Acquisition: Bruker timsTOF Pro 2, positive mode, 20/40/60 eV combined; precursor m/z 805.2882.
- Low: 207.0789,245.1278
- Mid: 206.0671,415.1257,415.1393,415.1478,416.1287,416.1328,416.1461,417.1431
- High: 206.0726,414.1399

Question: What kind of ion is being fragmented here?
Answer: [2M+Na]+
Question: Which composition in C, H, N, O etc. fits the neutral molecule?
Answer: C18H25N5OS2
Question: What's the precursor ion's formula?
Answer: C36H50N10NaO2S4+
Question: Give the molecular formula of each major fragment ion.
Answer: 206.0726 C8H13N3NaS+
Question: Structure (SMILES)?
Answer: CCC1CCc2nc(NC(=O)N3CCCN(c4nccs4)CC3)sc2C1
